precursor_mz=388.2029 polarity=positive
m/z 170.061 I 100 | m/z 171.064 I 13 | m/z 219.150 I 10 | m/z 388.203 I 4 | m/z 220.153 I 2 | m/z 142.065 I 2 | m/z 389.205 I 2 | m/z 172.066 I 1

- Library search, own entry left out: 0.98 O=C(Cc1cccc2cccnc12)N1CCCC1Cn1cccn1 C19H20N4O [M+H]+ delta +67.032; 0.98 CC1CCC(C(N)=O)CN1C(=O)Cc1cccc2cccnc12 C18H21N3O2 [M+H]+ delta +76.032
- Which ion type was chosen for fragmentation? [M+H]+
- Determine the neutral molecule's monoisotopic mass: 387.1947
- Which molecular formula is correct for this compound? C24H25N3O2
- Key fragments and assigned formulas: 219.150 C13H19N2O+; 170.061 C11H8NO+
- Output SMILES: O=C(NCC1CCCN(C(=O)Cc2cccc3cccnc23)C1)c1ccccc1
- Which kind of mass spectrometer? Bruker timsTOF Pro 2
- Collision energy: 20 eV
- Collision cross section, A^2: 187.4
